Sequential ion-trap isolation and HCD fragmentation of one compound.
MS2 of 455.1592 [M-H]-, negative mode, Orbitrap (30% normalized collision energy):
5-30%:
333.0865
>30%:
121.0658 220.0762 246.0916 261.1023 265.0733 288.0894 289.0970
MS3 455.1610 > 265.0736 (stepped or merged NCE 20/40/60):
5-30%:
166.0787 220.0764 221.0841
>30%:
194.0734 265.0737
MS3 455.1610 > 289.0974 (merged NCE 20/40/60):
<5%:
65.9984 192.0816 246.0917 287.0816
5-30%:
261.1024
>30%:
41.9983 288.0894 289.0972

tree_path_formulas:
C27H23N2O5- -(C9H10O3)-> C18H13N2O2-
1. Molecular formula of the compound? C27H24N2O5
2. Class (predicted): Benzene and substituted derivatives / Biphenyls and derivatives
3. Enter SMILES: C(=O)(O)Cc1ccc(-c2ccc(-c3onc(C)c3NC(=O)OC(C)c3ccccc3)cc2)cc1
